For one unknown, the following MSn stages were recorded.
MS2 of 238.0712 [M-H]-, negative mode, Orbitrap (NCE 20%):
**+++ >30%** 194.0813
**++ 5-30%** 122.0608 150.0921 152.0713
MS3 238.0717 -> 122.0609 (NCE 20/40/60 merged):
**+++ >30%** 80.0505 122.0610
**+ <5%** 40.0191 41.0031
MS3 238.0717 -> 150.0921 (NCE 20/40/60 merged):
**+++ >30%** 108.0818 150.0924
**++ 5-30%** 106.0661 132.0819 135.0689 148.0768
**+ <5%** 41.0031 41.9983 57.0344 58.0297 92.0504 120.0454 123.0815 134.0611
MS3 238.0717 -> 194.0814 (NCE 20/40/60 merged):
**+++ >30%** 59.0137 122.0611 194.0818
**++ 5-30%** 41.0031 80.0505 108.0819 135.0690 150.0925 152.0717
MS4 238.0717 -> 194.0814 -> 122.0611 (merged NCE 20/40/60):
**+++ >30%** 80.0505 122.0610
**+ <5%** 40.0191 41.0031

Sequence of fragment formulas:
C11H12NO5- -(C4H4O4)-> C7H8NO-
C11H12NO5- -(C2O4)-> C9H12NO-
C11H12NO5- -(CO2)-> C10H12NO3- -(C3H4O2)-> C7H8NO-
FORMULA: C11H13NO5
CLASS: Organooxygen compounds / Carbonyl compounds
SMILES: CC(=O)c1[nH]cc(CCC(=O)O)c1CC(=O)O
